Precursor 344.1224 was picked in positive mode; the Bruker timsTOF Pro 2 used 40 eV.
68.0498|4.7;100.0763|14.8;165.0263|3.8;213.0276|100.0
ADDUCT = [M+H]+
FORMULA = C15H16F3N3O3
SMILES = FC(F)(F)c1ccc2[nH]nc(C(=O)N3CC(OC)C(OC)C3)c2c1
